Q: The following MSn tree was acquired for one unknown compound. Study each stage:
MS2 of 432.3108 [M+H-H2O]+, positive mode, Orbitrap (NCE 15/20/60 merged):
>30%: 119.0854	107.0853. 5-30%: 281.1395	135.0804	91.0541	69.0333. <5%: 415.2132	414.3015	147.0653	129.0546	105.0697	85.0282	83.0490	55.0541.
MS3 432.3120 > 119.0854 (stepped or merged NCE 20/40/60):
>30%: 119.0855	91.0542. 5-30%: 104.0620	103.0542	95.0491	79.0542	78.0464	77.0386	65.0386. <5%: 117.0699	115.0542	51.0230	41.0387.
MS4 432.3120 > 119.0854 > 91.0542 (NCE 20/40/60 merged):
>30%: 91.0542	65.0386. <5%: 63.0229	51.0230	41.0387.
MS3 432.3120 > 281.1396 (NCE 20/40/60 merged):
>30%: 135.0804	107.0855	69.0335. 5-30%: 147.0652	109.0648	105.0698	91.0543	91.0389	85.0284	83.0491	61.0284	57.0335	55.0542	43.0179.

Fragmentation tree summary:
C26H42NO4+ -(C17H31NO4)-> C9H11+ -(C2H4)-> C7H7+
Determine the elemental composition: C26H43NO5. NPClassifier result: Terpenoids / Steroids / Cholane steroids. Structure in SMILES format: CC(CCC(=O)NCC(=O)O)C1CCC2C3CCC4CC(O)CCC4(C)C3CC(O)C12C. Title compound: Glycodeoxycholic acid.
